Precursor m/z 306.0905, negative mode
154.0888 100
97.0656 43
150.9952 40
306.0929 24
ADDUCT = [M-H]-
FORMULA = C16H18ClNO3
PRECURSOR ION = C16H17ClNO3-
NAME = 5-chloro-N-{[1-(hydroxymethyl)cyclopentyl]methyl}-1-benzofuran-2-carboxamide
SMILES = O=C(NCC1(CO)CCCC1)c1cc2cc(Cl)ccc2o1
INSTRUMENT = Bruker timsTOF Pro 2
COLLISION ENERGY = 20 eV
CCS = 185.6
